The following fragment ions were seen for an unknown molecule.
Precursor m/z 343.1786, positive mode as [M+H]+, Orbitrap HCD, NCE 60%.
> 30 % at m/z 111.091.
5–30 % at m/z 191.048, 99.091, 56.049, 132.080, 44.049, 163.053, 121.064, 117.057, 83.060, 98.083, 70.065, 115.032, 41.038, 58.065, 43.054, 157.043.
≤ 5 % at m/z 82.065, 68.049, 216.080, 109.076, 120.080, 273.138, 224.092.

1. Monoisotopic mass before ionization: 342.1726
2. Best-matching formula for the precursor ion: C15H27N4O3S+
3. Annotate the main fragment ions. 191.048 C6H11N2O3S+; 111.091 C6H11N2+; 99.091 C5H11N2+
4. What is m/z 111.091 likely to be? C6H11N2+
5. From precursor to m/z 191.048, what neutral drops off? C9H16N2
6. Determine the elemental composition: C15H26N4O3S
7. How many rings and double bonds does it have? 5
8. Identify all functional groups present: amide; sulfonamide; imidazole
9. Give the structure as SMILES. CCn1cc(S(=O)(=O)N2CCCN(C(=O)C(C)C)CC2)nc1C
10. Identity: 1-{4-[(1-ethyl-2-methyl-1H-imidazol-4-yl)sulfonyl]-1,4-diazepan-1-yl}-2-methylpropan-1-one
